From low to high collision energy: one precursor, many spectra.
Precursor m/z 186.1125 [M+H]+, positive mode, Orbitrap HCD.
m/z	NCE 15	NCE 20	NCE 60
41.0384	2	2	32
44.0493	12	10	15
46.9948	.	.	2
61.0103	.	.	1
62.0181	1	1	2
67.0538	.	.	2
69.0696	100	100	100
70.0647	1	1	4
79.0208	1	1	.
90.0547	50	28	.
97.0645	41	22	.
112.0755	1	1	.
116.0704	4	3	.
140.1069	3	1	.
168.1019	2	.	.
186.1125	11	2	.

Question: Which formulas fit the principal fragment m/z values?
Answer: 97.0645 C6H9O+; 90.0547 C3H8NO2+; 69.0696 C5H9+; 44.0493 C2H6N+; 41.0384 C3H5+
Question: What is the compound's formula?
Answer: C9H15NO3
Question: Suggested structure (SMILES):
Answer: CC(NC(=O)C1CCCC1)C(=O)O
